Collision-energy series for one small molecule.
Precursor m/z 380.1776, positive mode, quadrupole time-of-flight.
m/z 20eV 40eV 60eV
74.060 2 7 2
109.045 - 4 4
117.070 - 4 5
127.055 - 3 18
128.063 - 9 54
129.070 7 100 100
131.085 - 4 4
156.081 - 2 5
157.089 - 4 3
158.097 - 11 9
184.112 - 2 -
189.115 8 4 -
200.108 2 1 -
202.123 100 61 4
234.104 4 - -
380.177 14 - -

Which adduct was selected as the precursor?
[M+H]+
Main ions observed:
158.097 C11H12N+, 129.070 C10H9+
Candidate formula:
C22H22FN3O2
Identify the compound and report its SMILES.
Fc1cccc(Cc2noc(CN3CCOC4(CCc5ccccc54)C3)n2)c1
